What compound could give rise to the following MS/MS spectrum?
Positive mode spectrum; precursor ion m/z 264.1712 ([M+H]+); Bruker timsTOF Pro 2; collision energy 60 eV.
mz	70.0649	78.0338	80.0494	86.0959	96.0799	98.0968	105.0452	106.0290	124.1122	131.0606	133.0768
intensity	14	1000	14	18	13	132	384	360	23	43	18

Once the [M+H]+ adduct is accounted for, M = 264.1712 - 1.0073 = 263.1639 Da.
Neutral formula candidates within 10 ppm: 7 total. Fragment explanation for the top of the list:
C14H21N3O2 +2.1 ppm, 98%
C9H22ClN7 +5.3 ppm, 26%
C7H18FN9O +7.9 ppm, 11%
C14H21N3O2 was retained as the molecular formula: +2.1 ppm, RDBE 6, best fragment agreement.
Explained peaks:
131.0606 C8H7N2+, loss of C6H15NO2
106.0290 C6H4NO+, loss of C8H18N2O
105.0452 C6H5N2+, loss of C8H17NO2
98.0968 C6H12N+, loss of C8H10N2O2
78.0338 C5H4N+, loss of C9H18N2O2
The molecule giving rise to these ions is O=C(NC(CO)CN1CCCCC1)c1ccncc1 (C14H21N3O2).
